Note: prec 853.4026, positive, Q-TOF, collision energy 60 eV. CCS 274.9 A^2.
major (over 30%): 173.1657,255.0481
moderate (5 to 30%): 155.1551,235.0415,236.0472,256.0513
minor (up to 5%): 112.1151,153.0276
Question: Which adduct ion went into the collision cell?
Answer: [2M+H]+
Question: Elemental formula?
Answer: C19H25F3N6O2
Question: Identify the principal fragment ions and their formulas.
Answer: 173.1657 C9H21N2O+, 155.1551 C9H19N2+
Question: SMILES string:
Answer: CC1CN(CC(C)(C)O)CCN1C(=O)Nc1ccn(-c2ncccc2C(F)(F)F)n1
